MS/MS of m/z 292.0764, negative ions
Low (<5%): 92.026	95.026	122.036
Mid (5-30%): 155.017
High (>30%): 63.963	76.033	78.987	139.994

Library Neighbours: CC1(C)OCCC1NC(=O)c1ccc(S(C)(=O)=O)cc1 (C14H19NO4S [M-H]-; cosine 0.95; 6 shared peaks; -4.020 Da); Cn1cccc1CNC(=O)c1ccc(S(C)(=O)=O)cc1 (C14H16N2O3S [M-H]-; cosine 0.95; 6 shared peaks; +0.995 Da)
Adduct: [M-H]-
Formula: C13H15N3O3S
Fragments: 155.017 C7H7O2S-; 92.026 C4H2N3-; 78.987 CH3O2S-; 76.033 C6H4-; 63.963 O2S-
Smiles: Cc1nn(C)cc1NC(=O)c1ccc(S(C)(=O)=O)cc1
Instrument: Bruker timsTOF Pro 2
Collision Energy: 60 eV
Ccs: 172.3
